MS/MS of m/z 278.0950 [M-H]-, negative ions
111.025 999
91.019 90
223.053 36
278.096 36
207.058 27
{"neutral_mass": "279.1019", "candidate_formulas": "C13H14FN3O3 (+1.3 ppm), C10H15F2N3O4 (-2.8 ppm), C10H18ClF4NO (+3.5 ppm), C8H14F5N3O2 (+5.9 ppm), C13H17ClF3N (+7.6 ppm); 25 CHNOPSFCl formulas within 10 ppm", "formula": "C13H14FN3O3", "fragments": "111.025 C6H4FO-; 91.019 C6H3O-", "smiles": "CCc1nonc1NC(=O)C(C)Oc1ccccc1F", "instrument": "Bruker timsTOF Pro 2", "collision_energy": "20/40/60 eV combined", "ccs": "161.2"}
